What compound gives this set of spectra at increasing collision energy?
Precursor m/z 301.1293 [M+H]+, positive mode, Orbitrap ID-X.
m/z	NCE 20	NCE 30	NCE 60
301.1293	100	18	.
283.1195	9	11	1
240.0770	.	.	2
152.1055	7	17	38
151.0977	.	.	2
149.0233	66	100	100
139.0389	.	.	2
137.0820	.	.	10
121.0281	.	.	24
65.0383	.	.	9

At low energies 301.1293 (C15H17N4O3+) dominates the spectrum; 149.0233 (C8H5O3+) does so at high energies.
FRAGMENTS: 283.1195 C15H15N4O2+, 152.1055 C7H12N4+, 149.0233 C8H5O3+, 137.0820 C6H9N4+, 121.0281 C7H5O2+
FORMULA: C15H16N4O3
SMILES: c1cc(CNC(=O)c2ccc3c(c2)OCO3)nc(N(C)C)n1
